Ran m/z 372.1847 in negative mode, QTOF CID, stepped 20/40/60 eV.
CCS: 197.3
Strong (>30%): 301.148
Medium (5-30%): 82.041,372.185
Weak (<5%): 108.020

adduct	[M-H]-
neutral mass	373.1914
formula	C19H24FN5O2
precursor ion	C19H23FN5O2-
smiles	NC(=O)CCn1ccc(NC(=O)C2CCCN(Cc3cccc(F)c3)C2)n1
